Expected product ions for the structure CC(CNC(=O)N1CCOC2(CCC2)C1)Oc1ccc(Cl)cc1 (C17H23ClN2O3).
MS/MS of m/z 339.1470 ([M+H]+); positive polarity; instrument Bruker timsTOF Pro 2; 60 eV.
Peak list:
65.0388:9;
67.0547:57;
70.0295:63;
72.0813:12;
80.0499:15;
82.0655:51;
84.0812:23;
85.0652:48;
97.0403:11;
100.0761:100;
110.0973:12;
128.1068:21
CCS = 184.9
